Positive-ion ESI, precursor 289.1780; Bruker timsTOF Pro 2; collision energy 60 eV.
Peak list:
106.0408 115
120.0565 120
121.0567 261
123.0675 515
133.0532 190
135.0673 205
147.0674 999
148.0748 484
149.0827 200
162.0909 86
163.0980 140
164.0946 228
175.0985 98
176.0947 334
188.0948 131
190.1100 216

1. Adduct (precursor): [M+H]+
2. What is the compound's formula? C14H20N6O
3. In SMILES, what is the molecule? CCCC1C(=O)NCCN1c1nc(C)nc2c1cnn2C
